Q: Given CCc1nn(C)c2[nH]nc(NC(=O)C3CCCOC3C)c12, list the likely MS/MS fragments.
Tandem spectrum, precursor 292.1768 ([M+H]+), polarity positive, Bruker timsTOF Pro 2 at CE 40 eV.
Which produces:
81.0454	124
136.0876	73
149.0831	999
150.0905	495
166.1096	154
176.0945	169
192.0886	104
CCS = 172.3
